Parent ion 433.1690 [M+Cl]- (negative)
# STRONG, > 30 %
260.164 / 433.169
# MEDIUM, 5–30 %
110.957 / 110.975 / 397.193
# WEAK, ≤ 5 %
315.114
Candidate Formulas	C17H28FN6O2P (+0.1 ppm), C13H25F3N8O3 (-1.4 ppm), C23H27FN2O3 (-2.4 ppm), C18H30F4N2OS (-4.8 ppm); 45 CHNOPSFCl formulas within 5 ppm
Formula	C23H27FN2O3
Fragments	397.193 C23H26FN2O3-; 260.164 C16H22NO2-
Smiles	CCC(C(=O)NC1CCCC(OC(=O)Nc2ccc(F)cc2)C1)c1ccccc1
Instrument	Orbitrap ID-X
Collision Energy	15% (normalized)
